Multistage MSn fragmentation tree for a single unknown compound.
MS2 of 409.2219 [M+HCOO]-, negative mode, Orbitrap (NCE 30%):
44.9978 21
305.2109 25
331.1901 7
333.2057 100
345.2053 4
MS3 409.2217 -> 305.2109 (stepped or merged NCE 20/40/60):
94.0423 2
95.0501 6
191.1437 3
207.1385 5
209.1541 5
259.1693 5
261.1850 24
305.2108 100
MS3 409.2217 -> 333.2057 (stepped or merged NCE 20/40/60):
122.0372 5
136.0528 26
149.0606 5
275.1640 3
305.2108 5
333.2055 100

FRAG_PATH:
C22H33O7- -(C3H4O4)-> C19H29O3-
C22H33O7- -(C2H4O3)-> C20H29O4-
What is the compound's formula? C21H32O5
What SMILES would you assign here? CC12CCC(O)CC1CCC1C2C(=O)CC2(C)C1CCC2(O)C(=O)CO
What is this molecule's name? Tetrahydrocortisone
